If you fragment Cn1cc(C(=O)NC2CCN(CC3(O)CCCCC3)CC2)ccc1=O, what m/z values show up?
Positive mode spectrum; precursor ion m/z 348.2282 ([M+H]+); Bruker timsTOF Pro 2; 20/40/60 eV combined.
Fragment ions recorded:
136.040 = 100 [C7H6NO2+], 348.229 = 87 [C19H30N3O3+], 330.217 = 30 [C19H28N3O2+], 205.098 = 10 [C11H13N2O2+], 95.086 = 9 [C7H11+], 219.113 = 8 [C12H15N2O2+], 95.013 = 7, 108.045 = 6 [C6H6NO+], 178.160 = 5 [C12H20N+], 126.128 = 4 [C8H16N+]
196.170 = 3 [C12H22NO+], 93.071 = 2 [C7H9+]
